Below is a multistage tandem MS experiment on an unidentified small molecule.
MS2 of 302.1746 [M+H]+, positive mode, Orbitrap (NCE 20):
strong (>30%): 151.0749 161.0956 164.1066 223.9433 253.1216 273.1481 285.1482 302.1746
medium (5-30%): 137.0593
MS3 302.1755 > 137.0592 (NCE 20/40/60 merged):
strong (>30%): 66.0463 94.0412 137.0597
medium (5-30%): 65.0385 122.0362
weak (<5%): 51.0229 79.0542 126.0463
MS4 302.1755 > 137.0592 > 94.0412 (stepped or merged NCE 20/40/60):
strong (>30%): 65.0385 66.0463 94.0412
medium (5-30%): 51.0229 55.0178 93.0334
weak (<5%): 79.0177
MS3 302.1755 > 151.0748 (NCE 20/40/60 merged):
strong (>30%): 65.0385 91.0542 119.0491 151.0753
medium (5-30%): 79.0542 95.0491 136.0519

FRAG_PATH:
C18H24NO3+ -(C10H15NO)-> C8H9O2+ -(C2H3O)-> C6H6O+
C18H24NO3+ -(C9H13NO)-> C9H11O2+
formula	C18H23NO3
smiles	COC1=CCC2=C(CCNC2Cc2ccc(O)c(OC)c2)C1
